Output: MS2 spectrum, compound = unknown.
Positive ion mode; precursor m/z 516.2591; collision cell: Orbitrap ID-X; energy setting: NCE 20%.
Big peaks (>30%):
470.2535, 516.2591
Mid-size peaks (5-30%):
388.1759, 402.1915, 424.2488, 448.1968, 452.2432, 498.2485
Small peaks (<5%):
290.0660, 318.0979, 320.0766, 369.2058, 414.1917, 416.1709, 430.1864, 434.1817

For [M+H]+ the neutral molecule weighs 516.2591 - 1.0073 = 515.2518.
103 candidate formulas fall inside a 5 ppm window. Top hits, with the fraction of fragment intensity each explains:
C28H37NO8 -0.2 ppm, 100%
C24H33F4N5O3 -0.3 ppm, 100%
C23H34N9O3P -0.8 ppm, 100%
Fragment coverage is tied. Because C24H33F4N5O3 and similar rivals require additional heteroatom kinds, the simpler C28H37NO8 is chosen (-0.2 ppm; RDBE 11).
Fragments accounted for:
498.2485 C28H36NO7+, loss of water (H2O)
470.2535 C27H36NO6+, loss of formic acid (or H2O + CO) (CH2O2)
452.2432 C27H34NO5+, loss of CH4O3
448.1968 C23H30NO8+, loss of isoprene (C5H8)
424.2488 C26H34NO4+, loss of C2H4O4
402.1915 C22H28NO6+, loss of C6H10O2
388.1759 C21H26NO6+, loss of C7H12O2
Substructure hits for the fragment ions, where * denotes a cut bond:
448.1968 *CC(C)=CCCC1(C)Oc2c(c(O)cc3c2CN(C(CCC(=O)O)C(=O)O)C3=O)CC1O
424.2488 *CCC(*)N1Cc2c(cc(O)c3c2OC(C)(CCC=C(C)CCC=C(C)C)C(O)C3)C1=O
Confirmed: CC(C)=CCCC(C)=CCCC1(C)Oc2c(c(O)cc3c2CN(C(CCC(=O)O)C(=O)O)C3=O)CC1O (C28H37NO8).
This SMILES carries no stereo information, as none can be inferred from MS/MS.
